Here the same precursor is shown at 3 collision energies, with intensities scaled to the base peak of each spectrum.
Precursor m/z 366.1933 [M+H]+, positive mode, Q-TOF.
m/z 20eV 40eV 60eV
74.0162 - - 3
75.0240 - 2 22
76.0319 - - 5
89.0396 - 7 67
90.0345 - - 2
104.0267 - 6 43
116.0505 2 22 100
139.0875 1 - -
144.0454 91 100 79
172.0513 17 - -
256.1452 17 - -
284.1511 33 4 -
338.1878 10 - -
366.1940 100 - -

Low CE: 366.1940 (C20H24N5O2+) most intense. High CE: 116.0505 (C8H6N+) most intense.
- Major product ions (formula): 284.1511 C15H18N5O+; 172.0513 C9H6N3O+; 144.0454 C9H6NO+; 116.0505 C8H6N+; 89.0396 C7H5+; 75.0240 C6H3+
- Elemental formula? C20H23N5O2
- Annotated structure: O=C(c1ccc(-n2ccnn2)cc1)N1CC2CN(C(=O)C3CCC3)CC2C1
